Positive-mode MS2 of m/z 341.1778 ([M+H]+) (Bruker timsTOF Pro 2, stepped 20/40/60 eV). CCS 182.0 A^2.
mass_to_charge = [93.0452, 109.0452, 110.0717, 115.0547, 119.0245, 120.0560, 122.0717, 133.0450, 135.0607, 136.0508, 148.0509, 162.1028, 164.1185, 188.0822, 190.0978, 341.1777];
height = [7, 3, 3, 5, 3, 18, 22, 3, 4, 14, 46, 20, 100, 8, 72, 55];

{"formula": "C19H21FN4O", "groups": "aniline nitrogen, urea, benzene ring, pyridine, pyrrolidine, aryl fluoride", "smiles": "O=C(Nc1cccnc1N1CCCC1)NC1CC1c1cccc(F)c1", "name": "3-[(1R,2S)-2-(3-fluorophenyl)cyclopropyl]-1-[2-(pyrrolidin-1-yl)pyridin-3-yl]urea"}
